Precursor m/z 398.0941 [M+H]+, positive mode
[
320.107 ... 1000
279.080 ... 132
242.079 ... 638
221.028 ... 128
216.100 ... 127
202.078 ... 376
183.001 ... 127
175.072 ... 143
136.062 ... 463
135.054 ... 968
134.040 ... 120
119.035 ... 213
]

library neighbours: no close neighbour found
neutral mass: 397.0854
formula: C18H13ClFN7O
smiles: Cc1nn(-c2ncnc3nc[nH]c23)c2c1C(c1ccc(F)cc1Cl)CC(=O)N2
name: TM-N1324
instrument: Orbitrap ID-X
collision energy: 60% (normalized)
